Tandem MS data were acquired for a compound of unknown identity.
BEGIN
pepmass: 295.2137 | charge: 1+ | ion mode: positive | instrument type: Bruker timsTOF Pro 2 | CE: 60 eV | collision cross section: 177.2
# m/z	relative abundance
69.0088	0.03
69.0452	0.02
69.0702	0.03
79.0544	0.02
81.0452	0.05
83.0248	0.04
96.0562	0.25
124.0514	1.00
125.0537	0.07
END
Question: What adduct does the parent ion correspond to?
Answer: [M+H]+
Question: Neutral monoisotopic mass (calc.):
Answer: 294.2056
Question: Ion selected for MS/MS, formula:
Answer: C15H27N4O2+
Question: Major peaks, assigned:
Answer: 124.0514 C5H6N3O+, 96.0562 C4H6N3+, 83.0248 C3H3N2O+, 81.0452 C4H5N2+, 69.0702 C5H9+
Question: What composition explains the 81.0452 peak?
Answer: C4H5N2+
Question: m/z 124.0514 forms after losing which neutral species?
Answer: C10H21NO
Question: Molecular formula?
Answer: C15H26N4O2
Question: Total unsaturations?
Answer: 5
Question: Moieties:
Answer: alcohol, urea, pyrazole
Question: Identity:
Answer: N-[1-(butan-2-yl)-5-methyl-1H-pyrazol-3-yl]-3-(2-hydroxypropan-2-yl)azetidine-1-carboxamide
Question: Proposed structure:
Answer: CCC(C)n1nc(NC(=O)N2CC(C(C)(C)O)C2)cc1C
